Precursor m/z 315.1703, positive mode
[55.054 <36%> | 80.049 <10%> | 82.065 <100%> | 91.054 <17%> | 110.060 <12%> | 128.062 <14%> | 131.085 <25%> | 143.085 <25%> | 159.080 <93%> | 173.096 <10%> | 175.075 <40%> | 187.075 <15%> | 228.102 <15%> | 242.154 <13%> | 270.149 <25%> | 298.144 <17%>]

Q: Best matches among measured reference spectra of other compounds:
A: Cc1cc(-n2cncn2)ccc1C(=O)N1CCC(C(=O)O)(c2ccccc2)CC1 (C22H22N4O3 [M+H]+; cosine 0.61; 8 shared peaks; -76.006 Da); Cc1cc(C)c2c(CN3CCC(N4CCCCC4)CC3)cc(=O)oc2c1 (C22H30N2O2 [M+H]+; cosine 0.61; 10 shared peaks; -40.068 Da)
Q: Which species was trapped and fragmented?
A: [M+H]+
Q: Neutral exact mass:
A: 314.1630
Q: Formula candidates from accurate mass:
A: C18H22N2O3 (-0.1 ppm), C8H20F2N8O3 (+1.2 ppm), C10H26N4O5S (+2.0 ppm), C11H22N8OS (-2.2 ppm), C14H26F3O2P (+2.5 ppm); 17 CHNOPSFCl formulas within 5 ppm
Q: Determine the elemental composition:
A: C18H22N2O3
Q: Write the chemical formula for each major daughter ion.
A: 175.075 C11H11O2+; 159.080 C11H11O+; 82.065 C5H8N+
Q: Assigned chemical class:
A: Phenylpropanoids and polyketides > Coumarins and derivatives
Q: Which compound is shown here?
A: 1-[(7,8-dimethyl-2-oxochromen-4-yl)methyl]piperidine-4-carboxamide
Q: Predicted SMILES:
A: Cc1ccc2c(CN3CCC(C(N)=O)CC3)cc(=O)oc2c1C
Q: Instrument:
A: Orbitrap ID-X
Q: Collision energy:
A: NCE 60
